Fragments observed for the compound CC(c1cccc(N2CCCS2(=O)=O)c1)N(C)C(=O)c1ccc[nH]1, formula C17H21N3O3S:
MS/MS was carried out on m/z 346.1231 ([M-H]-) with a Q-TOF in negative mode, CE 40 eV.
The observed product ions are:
123.0564 999
90.9866 977
254.1299 472
63.9631 256
255.1374 31
282.1572 20
